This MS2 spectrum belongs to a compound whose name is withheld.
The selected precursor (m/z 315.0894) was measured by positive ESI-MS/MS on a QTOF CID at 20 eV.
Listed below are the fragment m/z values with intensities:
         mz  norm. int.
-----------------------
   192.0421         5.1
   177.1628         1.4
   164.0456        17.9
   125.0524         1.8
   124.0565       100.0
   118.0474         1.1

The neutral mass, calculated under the [M+H]+ assumption, is 315.0894 - 1.0073 = 314.0821 Da.
63 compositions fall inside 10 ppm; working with C15H11FN4O3 (+1.9 ppm; RDBE 12).
Can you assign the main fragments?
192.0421 C8H6N3O3+, loss of C7H6FN
164.0456 C7H6N3O2+, loss of C8H6FNO
124.0565 C7H7FN+, loss of C8H5N3O3
Solution: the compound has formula C15H11FN4O3 and SMILES O=[N+]([O-])c1cccc(-c2noc(CNc3cccc(F)c3)n2)c1.
